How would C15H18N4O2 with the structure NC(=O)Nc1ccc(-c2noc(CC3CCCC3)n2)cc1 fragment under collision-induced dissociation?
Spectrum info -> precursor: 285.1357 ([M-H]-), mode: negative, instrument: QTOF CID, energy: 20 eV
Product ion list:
131.0480 999
132.0562 65
242.1302 919
